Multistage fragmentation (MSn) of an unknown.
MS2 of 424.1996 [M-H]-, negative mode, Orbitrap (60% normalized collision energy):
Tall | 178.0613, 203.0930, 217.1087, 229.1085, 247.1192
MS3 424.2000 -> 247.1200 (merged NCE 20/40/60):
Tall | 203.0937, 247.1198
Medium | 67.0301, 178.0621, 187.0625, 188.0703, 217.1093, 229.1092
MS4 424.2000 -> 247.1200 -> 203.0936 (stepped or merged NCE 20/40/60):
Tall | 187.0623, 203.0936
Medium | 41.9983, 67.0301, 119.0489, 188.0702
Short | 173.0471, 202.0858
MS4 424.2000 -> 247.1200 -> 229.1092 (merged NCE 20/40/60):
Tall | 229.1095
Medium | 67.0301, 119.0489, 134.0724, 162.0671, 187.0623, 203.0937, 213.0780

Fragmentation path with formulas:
C22H26N5O4- -(C10H11NO2)-> C12H15N4O2- -(C2H4O)-> C10H11N4O-
C22H26N5O4- -(C10H11NO2)-> C12H15N4O2- -(H2O)-> C12H13N4O-
{"formula": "C22H27N5O4", "smiles": "CCOc1ccc(NC(=O)Cn2c(N3CCOCC3)nc3cc(C)n(C)c3c2=O)cc1", "name": "2-[5,6-DIMETHYL-2-(MORPHOLIN-4-YL)-4-OXO-3H,4H,5H-PYRROLO[3,2-D]PYRIMIDIN-3-YL]-N-(4-ETHOXYPHENYL)ACETAMIDE"}
